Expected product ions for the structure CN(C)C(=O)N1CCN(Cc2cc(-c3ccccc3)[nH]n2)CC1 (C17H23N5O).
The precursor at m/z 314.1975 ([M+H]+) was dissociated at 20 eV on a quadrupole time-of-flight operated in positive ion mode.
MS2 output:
big peaks: 314.1981 [C17H24N5O+]; 269.1404 [C15H17N4O+]
mid-size peaks: 157.0768 [C10H9N2+]; 158.1295 [C7H16N3O+]; 113.0713 [C5H9N2O+]; 241.1452 [C14H17N4+]
small peaks: 115.0866 [C5H11N2O+]
